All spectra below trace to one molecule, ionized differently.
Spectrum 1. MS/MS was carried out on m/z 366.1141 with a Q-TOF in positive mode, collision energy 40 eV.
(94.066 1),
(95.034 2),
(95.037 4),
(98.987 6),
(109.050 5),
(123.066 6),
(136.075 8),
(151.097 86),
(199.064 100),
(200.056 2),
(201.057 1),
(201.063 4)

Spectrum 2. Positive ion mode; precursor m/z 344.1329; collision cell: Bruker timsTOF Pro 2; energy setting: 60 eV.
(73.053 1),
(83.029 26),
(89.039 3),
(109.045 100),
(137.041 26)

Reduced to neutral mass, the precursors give 343.1249 from 366.1141 as [M+Na]+; 343.1256 from 344.1329 as [M+H]+.
1. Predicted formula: C16H22FNO4S
2. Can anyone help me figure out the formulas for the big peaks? from the [M+H]+ precursor, 137.041 C8H6FO+, 109.045 C7H6F+, 89.039 C7H5+, 83.029 C5H4F+
3. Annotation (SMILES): CC(C(=O)NC(C)(C)C)S(=O)Cc1cc(F)cc2c1OCOC2
